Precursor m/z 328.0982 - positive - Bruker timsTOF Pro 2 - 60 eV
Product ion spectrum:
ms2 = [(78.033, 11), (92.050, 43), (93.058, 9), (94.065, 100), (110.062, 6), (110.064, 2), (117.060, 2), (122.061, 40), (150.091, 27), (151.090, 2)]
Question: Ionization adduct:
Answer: [M+Na]+
Question: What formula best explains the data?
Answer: C16H19NO3S
Question: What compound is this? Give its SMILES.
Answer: Cc1cccc(S(=O)(=O)CCCn2ccc(C)cc2=O)c1
Question: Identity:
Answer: 4-methyl-1-[3-(3-methylbenzenesulfonyl)propyl]-1,2-dihydropyridin-2-one
